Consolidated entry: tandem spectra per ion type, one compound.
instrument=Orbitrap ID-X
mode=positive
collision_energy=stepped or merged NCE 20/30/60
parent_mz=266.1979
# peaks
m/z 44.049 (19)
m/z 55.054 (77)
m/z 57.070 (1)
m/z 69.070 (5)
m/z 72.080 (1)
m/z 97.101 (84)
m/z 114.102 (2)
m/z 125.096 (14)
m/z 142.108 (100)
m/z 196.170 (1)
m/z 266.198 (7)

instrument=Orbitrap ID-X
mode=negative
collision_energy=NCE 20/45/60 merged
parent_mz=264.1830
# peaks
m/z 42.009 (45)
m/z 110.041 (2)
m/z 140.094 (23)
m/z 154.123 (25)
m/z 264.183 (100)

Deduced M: 265.1906 from 266.1979 as [M+H]+; 265.1903 from 264.1830 as [M-H]-.
Based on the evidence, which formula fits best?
C13H23N5O
Give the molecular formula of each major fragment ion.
from the [M-H]- precursor, 154.123 C9H16NO-, 140.094 C5H10N5-
What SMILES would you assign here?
CC(CN(C)C(=O)C1CCCC1(C)C)c1nn[nH]n1
